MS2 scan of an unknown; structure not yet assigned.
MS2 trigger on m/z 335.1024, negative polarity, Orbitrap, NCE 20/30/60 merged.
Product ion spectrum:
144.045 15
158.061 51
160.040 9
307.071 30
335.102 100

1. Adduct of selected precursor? [M-H]-
2. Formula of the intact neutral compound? C19H16N2O4
3. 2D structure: Cn1c(=O)cc(C(=O)Nc2ccc3c(c2)OCCO3)c2ccccc21
4. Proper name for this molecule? CeMMEC13
